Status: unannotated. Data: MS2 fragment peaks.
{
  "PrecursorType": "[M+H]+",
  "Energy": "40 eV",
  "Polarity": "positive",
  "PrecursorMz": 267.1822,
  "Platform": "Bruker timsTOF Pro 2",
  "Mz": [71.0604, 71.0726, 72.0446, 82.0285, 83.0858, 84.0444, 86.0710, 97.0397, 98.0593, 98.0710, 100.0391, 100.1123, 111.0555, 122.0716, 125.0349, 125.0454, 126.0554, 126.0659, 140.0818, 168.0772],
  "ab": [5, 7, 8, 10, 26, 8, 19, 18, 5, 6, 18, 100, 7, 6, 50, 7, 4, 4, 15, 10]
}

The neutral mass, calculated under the [M+H]+ assumption, is 267.1822 - 1.0073 = 266.1749 Da.
Q: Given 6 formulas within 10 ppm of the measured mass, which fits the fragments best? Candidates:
C10H23FN4O3 -1.9 ppm, 42%
C13H22N4O2 +2.4 ppm, 77%
C11H27N2O3P -3.8 ppm, 42%
C12H27ClN2O2 -4.4 ppm, 30%
C8H23ClN8 +5.6 ppm, 40%
C13H22N4O2 was retained as the molecular formula: +2.4 ppm, RDBE 5, best fragment agreement.
Consistent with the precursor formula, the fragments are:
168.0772 C7H10N3O2+, loss of C6H13N
140.0818 C6H10N3O+, loss of C7H13NO
125.0349 C5H5N2O2+, loss of C8H18N2
100.1123 C6H14N+, loss of C7H9N3O2
97.0397 C4H5N2O+, loss of C9H18N2O
86.0710 C3H8N3+, loss of C10H15NO2
83.0858 C6H11+, loss of C7H12N4O2
Parts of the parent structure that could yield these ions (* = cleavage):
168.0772 *C(=O)CCc1nc(N(C)C)no1
140.0818 *CCc1nc(N(C)C)no1
125.0349 *C(=O)CCc1nc(*)no1
100.1123 *NC1(C(C)C)CC1
Solution: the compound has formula C13H22N4O2 and SMILES CC(C)C1(NC(=O)CCc2nc(N(C)C)no2)CC1.
